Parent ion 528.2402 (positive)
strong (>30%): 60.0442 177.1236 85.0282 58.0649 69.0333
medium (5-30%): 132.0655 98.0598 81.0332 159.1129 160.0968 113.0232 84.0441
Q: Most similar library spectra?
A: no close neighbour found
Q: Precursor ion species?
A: [M+H]+
Q: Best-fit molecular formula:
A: C20H37N3O13
Q: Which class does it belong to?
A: Organooxygen compounds / Carbohydrates and carbohydrate conjugates
Q: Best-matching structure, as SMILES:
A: CNC1CC(N)C(O)C(OC2OC(CO)C(O)C3OC4(OC(C(N)CO)C(O)C(O)C4O)OC23)C1O
Q: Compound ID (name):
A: hygromycin b
Q: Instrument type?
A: Orbitrap ID-X
Q: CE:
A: NCE 60%
